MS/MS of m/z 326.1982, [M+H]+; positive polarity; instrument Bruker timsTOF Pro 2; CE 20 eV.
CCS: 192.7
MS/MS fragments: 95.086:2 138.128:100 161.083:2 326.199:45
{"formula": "C18H23N5O", "smiles": "CC(NCC1CC=CCC1)C(=O)Nc1ccc(-n2cncn2)cc1"}
